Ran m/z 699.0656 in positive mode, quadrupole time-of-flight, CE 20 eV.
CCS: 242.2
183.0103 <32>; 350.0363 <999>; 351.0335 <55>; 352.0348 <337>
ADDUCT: [2M+H]+
FORMULA: C15H12ClN3O3S
PRECURSOR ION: C30H25Cl2N6O6S2+
